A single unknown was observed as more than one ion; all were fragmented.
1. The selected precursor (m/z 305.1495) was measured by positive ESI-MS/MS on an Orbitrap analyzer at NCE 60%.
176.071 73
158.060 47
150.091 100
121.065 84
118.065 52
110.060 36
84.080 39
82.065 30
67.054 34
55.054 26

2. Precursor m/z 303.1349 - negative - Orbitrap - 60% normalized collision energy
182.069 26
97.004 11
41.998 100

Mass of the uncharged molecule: 304.1422 from 305.1495 as [M+H]+, 304.1422 from 303.1349 as [M-H]-.
Suggest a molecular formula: C16H20N2O4. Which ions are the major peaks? from the [M-H]- precursor, 182.069 C8H10N2O3-; 97.004 C3HN2O2-; 41.998 CNO-. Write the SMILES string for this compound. COc1cccc(CC2NC(=O)N(C3CCOC3C)C2=O)c1.
